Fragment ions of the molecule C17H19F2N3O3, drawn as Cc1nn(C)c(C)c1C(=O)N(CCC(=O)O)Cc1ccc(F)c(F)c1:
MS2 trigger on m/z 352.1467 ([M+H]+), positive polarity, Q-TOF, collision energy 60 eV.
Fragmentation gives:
(101.0203,9);
(107.0298,6);
(109.0766,2);
(111.0920,2) = C6H11N2+;
(127.0362,100) = C7H5F2+;
(137.0716,45)
CCS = 180.0
